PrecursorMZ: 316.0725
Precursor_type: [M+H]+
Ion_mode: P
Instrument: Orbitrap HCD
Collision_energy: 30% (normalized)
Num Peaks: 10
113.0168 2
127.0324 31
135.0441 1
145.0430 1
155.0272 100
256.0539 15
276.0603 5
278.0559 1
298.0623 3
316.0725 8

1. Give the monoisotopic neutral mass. 315.0653
2. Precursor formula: C13H13F3N3OS+
3. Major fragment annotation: 276.0603 C13H11FN3OS+; 256.0539 C13H10N3OS+; 155.0272 C6H7N2OS+; 127.0324 C5H7N2S+
4. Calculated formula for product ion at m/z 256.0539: C13H10N3OS+
5. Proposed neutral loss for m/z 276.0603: F2H2
6. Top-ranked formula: C13H12F3N3OS
7. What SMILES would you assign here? Cn1ccnc1SCC(=O)Nc1ccccc1C(F)(F)F
